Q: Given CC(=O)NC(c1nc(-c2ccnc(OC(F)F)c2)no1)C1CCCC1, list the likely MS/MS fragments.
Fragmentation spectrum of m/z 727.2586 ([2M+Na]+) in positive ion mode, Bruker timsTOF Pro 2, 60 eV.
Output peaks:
Mass	98.0972	140.0242	140.1074	215.1297	285.1351	307.1178
I(rel)	14	4	9	2	3	100
label	C6H12N+	-	C8H14NO+	C12H15N4+	C15H17N4O2+	-
Collision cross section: 247.8
